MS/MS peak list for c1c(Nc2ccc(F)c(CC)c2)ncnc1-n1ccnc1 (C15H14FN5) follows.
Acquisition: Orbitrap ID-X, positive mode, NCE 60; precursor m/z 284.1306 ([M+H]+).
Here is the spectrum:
#1 (69.045,18) C3H5N2+
#2 (95.049,3)
#3 (103.054,17) C8H7+
#4 (109.045,15) C7H6F+
#5 (124.068,9) C8H9F+
#6 (151.066,3)
#7 (162.071,17)
#8 (189.082,100)
